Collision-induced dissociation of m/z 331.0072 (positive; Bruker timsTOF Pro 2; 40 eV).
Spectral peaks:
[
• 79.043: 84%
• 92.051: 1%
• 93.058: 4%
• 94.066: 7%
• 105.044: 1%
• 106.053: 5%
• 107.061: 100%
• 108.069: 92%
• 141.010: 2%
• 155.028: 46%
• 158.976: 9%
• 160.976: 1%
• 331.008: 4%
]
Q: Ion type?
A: [M+H]+
Q: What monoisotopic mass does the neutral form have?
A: 329.9997
Q: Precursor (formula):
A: C13H13Cl2N2O2S+
Q: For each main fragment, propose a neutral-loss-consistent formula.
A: 155.028 C6H7N2OS+, 108.069 C6H8N2+, 79.043 C5H5N+
Q: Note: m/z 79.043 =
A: C5H5N+
Q: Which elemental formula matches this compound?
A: C13H12Cl2N2O2S
Q: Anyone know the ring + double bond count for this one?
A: 8
Q: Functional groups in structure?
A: sulfonamide, benzene ring, pyridine, aryl chloride
Q: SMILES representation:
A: O=S(=O)(Cc1ccc(Cl)c(Cl)c1)NCc1cccnc1
